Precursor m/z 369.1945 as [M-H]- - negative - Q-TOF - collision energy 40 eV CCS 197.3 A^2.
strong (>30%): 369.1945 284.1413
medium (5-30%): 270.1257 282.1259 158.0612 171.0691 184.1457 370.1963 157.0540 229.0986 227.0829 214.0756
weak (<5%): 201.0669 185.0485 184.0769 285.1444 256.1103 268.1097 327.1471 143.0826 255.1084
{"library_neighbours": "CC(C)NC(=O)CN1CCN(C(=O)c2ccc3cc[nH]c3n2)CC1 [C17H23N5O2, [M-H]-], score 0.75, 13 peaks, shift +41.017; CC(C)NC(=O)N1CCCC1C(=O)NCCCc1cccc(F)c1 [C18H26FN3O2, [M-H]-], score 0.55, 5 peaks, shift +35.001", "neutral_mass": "370.2005", "formula": "C20H26N4O3", "rdbe": "10", "groups": "amide; tertiary amine; benzene ring; pyridine; piperazine", "smiles": "CC(C)NC(=O)CN1CCN(C(=O)c2cnc3c(C)cccc3c2O)CC1"}
